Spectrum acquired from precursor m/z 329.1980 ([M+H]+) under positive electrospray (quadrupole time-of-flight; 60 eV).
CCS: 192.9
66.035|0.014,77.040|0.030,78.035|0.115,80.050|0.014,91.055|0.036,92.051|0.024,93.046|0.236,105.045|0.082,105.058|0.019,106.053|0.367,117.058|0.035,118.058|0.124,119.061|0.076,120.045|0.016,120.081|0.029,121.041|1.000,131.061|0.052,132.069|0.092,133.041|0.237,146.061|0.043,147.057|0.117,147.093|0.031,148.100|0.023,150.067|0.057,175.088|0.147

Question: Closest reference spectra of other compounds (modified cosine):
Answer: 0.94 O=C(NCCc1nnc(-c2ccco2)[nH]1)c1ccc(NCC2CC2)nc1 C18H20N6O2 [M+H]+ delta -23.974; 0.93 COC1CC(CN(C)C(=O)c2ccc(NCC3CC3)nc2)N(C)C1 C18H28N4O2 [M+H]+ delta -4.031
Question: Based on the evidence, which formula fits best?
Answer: C18H24N4O2
Question: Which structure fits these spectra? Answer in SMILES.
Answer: O=C1CCC(NC(=O)c2ccc(NCC3CC3)nc2)C(C2CC2)N1
